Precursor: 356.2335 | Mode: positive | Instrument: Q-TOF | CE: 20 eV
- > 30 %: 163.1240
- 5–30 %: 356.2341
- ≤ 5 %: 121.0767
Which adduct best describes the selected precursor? [M+H]+
Monoisotopic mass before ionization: 355.2260
Assigned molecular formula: C21H29N3O2
Formula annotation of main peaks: 163.1240 C10H15N2+, 121.0767 C7H9N2+
Which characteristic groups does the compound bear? amide; benzene ring; pyrazole
What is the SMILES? CC(C)Oc1cccc(CC(=O)NC2CCCc3cn(C(C)C)nc32)c1
